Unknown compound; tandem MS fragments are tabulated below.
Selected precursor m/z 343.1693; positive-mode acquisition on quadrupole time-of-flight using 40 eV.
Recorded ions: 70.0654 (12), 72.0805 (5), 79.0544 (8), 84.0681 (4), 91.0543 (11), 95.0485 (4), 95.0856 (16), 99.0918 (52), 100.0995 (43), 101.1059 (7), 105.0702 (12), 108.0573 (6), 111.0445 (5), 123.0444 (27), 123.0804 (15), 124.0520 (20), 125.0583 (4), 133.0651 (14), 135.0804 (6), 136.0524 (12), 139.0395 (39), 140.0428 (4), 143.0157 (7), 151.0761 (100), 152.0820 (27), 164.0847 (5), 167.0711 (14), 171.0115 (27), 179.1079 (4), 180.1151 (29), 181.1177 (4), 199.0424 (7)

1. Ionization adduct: [M+H]+
2. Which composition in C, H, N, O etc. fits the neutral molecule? C16H26N2O4S
3. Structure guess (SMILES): CCOc1cc(S(=O)(=O)N2CCN(C)CC2)c(OCC)cc1C
